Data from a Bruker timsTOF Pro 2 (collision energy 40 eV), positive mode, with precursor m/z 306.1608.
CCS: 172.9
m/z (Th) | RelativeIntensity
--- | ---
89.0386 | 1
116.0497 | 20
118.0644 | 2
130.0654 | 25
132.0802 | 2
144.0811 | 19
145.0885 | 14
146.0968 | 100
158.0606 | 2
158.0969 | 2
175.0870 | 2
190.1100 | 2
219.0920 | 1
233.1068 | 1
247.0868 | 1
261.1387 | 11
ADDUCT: [M+H]+
FORMULA: C19H19N3O
SMILES: C(c1cccc(C#N)c1)N1c2ccccc2C(C(N)=O)CC1C
